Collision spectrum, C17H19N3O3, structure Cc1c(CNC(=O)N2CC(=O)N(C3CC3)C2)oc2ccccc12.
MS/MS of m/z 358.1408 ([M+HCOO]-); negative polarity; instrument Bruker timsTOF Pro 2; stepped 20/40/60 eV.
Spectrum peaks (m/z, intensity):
peak 125.071 I=0.34
peak 131.050 I=0.06
peak 186.056 I=0.28
peak 312.136 I=1.00
